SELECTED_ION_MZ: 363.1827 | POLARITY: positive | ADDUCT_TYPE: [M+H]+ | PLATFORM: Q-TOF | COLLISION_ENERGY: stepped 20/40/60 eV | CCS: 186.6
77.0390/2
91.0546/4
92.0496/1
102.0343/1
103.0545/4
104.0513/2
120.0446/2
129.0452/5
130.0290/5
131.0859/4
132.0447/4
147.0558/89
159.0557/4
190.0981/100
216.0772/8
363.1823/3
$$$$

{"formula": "C21H22N4O2", "fragments": "216.0772 C11H10N3O2+, 190.0981 C10H12N3O+, 147.0558 C8H7N2O+", "smiles": "CN(Cc1nc2ccccc2c(=O)[nH]1)C(=O)NCC1(c2ccccc2)CC1"}
